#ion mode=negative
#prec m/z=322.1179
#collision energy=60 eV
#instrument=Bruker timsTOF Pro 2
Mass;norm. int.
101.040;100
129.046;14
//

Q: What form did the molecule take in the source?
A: [M-H]-
Q: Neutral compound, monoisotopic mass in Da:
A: 323.1245
Q: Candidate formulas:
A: C11H22N3O6P (+1.7 ppm), C16H16F3N3O (+1.9 ppm), C14H21N5S2 (+4.1 ppm), C12H22ClF4NO2 (-7.3 ppm); 41 CHNOPSFCl formulas within 10 ppm
Q: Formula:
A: C16H16F3N3O
Q: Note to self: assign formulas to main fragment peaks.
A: 129.046 C8H5N2-
Q: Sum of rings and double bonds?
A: 9
Q: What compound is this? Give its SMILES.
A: O=C(NCC1(C(F)(F)F)CCCC1)c1cnnc2ccccc12
